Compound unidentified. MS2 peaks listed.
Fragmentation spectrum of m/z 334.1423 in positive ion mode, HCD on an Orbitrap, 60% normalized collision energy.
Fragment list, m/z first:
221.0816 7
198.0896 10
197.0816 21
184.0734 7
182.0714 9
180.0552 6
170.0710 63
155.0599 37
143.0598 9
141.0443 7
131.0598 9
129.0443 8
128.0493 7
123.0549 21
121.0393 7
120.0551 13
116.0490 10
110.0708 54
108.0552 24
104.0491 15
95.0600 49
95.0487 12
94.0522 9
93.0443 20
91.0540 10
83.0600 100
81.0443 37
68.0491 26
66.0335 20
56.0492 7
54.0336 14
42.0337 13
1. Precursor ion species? [M+NH4]+
2. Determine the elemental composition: C13H20N2O5S
3. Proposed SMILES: N(C(=O)c1cc(S(N)(=O)=O)c(C)o1)C1(CC)CCOCC1
